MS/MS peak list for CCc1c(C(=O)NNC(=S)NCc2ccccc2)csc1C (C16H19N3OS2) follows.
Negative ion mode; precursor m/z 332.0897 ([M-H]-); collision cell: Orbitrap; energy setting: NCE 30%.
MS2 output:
MZ <- c(57.0092, 57.9754, 71.9785, 183.0599, 207.0474, 225.0166, 298.1030, 332.0907)
i <- c(0.02, 0.03, 0.08, 1.00, 0.11, 0.02, 0.05, 0.03)
assignment <- c("CHN2O-", "CNS-", "CN2S-", "C8H11N2OS-", "C9H9N3OS-", "C9H9N2OS2-", NA, "C16H18N3OS2-")
